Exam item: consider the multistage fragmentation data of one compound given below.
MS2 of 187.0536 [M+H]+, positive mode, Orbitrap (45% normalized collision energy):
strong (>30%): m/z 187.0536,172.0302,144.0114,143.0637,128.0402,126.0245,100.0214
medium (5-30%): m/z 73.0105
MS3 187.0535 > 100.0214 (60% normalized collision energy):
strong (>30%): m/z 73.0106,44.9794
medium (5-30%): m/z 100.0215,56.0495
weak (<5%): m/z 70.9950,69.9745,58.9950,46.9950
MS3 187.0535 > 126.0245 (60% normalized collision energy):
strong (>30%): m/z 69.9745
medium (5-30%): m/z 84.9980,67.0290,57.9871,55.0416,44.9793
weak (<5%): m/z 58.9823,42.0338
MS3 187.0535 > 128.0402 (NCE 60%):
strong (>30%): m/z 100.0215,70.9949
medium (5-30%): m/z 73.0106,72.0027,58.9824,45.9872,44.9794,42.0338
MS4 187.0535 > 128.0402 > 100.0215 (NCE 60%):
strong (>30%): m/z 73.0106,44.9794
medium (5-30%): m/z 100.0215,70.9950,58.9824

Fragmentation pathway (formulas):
C7H11N2O2S+ -(C3H5NO2)-> C4H6NS+
C7H11N2O2S+ -(C2H5O2)-> C5H6N2S+
C7H11N2O2S+ -(C2H3O2)-> C5H8N2S+ -(CH2N)-> C4H6NS+
formula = C7H10N2O2S
smiles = Cc1nc(N(C)C)sc1C(=O)O
